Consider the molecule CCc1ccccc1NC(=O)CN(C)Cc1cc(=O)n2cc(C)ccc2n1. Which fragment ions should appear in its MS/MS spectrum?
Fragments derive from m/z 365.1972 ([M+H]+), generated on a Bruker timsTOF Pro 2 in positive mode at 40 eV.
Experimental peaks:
96.0448: 8
98.0604: 8
145.0765: 17 [C9H9N2+]
147.0921: 6 [C9H11N2+]
157.0765: 6 [C10H9N2+]
159.0923: 6 [C10H11N2+]
173.0714: 40 [C10H9N2O+]
175.0870: 5 [C10H11N2O+]
187.0871: 49 [C11H11N2O+]
188.1186: 31 [C11H14N3+]
216.1136: 100 [C12H14N3O+]
